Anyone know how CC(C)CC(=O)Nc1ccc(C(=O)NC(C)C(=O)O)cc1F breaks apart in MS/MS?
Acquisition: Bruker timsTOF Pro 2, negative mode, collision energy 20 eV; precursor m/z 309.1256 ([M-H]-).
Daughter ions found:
strong (>30%): 174.092 [C11H12NO-] 194.098 [C11H13FNO-] 265.136 [C14H18FN2O2-] 309.126 [C15H18FN2O4-]
medium (5-30%): 245.130 [C14H17N2O2-]
weak (<5%): 217.135 [C13H17N2O-] 289.119 [C15H17N2O4-]
Collision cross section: 186.4
